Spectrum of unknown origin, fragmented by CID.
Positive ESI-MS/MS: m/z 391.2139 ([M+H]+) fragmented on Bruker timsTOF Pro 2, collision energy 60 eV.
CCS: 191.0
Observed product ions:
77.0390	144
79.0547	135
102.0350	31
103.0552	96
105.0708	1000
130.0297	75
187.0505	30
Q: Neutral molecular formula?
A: C23H26N4O2
Q: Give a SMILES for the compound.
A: N1(Cc2ccccc2C)CCC(NC(=O)c2ccccc2-c2nc(C)no2)CC1
